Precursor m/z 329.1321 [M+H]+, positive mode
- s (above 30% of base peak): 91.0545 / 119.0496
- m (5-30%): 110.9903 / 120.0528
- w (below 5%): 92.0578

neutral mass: 328.1245
candidate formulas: C10H22ClFN6OS (0.0 ppm), C18H20N2O2S (+0.8 ppm), C8H15F3N8O3 (+8.8 ppm), C15H21ClF4O (+9.5 ppm); 58 CHNOPSFCl formulas within 10 ppm
formula: C18H20N2O2S
precursor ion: C18H21N2O2S+
fragments: 119.0496 C8H7O+; 110.9903 C5H3OS+; 91.0545 C7H7+
name: N-[1-(4-methylbenzoyl)piperidin-4-yl]thiophene-3-carboxamide
smiles: Cc1ccc(C(=O)N2CCC(NC(=O)c3ccsc3)CC2)cc1
instrument: Bruker timsTOF Pro 2
collision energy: 40 eV
ccs: 182.3
